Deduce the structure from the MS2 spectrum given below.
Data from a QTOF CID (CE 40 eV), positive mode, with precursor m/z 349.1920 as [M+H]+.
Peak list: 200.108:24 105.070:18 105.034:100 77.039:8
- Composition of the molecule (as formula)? C22H24N2O2
- Anyone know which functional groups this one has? amide, benzene ring, piperidine, pyrrolidine
- Translate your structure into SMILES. CC(NC(=O)C1C2CCC(C2)N1C(=O)c1ccccc1)c1ccccc1
